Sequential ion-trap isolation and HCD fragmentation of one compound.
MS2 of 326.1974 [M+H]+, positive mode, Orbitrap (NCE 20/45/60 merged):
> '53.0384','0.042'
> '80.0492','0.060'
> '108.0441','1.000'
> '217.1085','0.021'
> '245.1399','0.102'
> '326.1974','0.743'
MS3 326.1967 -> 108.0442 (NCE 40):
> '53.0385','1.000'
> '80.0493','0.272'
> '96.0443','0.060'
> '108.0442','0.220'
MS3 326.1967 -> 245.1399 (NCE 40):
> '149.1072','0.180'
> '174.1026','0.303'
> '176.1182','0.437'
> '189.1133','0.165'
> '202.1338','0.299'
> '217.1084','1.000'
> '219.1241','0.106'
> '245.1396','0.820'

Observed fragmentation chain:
C18H24N5O+ -(C12H18N4)-> C6H6NO+
C18H24N5O+ -(C5H7N)-> C13H17N4O+
Chemical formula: C18H23N5O
What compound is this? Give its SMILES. Cn1cccc1C(=O)N1CCN(c2cc3c(nn2)CCCC3)CC1
